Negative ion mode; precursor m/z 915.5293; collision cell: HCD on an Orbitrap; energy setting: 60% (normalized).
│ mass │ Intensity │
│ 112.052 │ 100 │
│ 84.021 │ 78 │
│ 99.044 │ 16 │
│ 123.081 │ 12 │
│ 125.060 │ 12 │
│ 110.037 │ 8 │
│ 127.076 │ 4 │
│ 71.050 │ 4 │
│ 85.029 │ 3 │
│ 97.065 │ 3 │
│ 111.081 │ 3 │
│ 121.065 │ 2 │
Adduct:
[M-H]-
Neutral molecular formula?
C47H80O17
Molecular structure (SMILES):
CC1CC(C)C(C2CC(OC3CC(OC)C(OC)C(C)O3)C(C3(C)CCC(C4(C)CCC5(CC(O)C(C)C(C(C)C6OC(O)(CC(=O)O)C(C)C(OC)C6OC)O5)O4)O3)O2)OC1(C)O
Identity:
Maduramicin
What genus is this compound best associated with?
Actinomadura
